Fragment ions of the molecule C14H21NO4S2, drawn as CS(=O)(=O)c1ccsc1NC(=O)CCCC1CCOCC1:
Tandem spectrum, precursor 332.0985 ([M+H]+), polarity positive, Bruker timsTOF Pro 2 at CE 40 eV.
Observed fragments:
67.055 | 34 (C5H7+)
79.055 | 50 (C6H7+)
81.071 | 41 (C6H9+)
91.055 | 100 (C7H7+)
93.071 | 87 (C7H9+)
99.014 | 55 (C4H5NS+)
107.086 | 39 (C8H11+)
109.102 | 65 (C8H13+)
111.081 | 69 (C7H11O+)
119.086 | 46 (C9H11+)
137.097 | 66 (C9H13O+)
178.000 | 38 (C5H8NO2S2+)
Collision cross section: 170.6
